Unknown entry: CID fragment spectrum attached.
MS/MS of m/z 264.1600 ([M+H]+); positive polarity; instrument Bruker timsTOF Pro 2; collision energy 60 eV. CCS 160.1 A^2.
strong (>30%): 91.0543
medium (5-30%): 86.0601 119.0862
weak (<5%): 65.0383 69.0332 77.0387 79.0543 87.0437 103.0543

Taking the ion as [M+H]+, the neutral mass is 264.1600 - 1.0073 = 263.1527 Da.
Mass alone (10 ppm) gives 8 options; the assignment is C15H21NO3, error +2.2 ppm, RDBE 6.
Subformula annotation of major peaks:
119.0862 C9H11+, loss of C6H11NO3
86.0601 C4H8NO+, loss of C11H14O2
This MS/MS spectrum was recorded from CC(C)(CC(=O)NCCCC(=O)O)c1ccccc1, which has the formula C15H21NO3.
